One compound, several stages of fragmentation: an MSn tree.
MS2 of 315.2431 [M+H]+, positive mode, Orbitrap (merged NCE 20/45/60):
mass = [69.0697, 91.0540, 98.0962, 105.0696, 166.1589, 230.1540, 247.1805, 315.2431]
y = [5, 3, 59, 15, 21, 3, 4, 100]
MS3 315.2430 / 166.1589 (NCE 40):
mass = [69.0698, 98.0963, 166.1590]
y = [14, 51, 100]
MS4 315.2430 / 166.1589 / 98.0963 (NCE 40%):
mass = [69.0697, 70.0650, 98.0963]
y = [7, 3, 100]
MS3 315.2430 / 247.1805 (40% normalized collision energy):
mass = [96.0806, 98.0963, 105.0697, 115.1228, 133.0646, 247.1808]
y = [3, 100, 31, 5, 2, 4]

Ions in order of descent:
C20H31N2O+, minus C9H11NO gives C11H20N+, minus C5H8 gives C6H12N+
C20H31N2O+, minus C5H8 gives C15H23N2O+
FORMULA	C20H30N2O
SMILES	O=C(CCc1ccccc1)NCC1CCN(C2CCCC2)CC1
